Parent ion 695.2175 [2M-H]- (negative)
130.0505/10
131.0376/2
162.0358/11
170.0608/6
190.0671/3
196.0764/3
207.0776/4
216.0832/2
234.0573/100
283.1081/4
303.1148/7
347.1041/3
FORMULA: C17H17FN2O5
FRAGMENTS: 303.1148 C16H16FN2O3-, 283.1081 C16H15N2O3-, 207.0776 C10H11N2O3-, 190.0671 C11H9FNO-, 170.0608 C11H8NO-, 162.0358 C9H5FNO-, 130.0505 C5H8NO3-
SMILES: O=C(O)C1COCCN1C(=O)CCc1ncc(-c2ccccc2F)o1
INSTRUMENT: Bruker timsTOF Pro 2
COLLISION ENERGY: 60 eV
CCS: 242.2
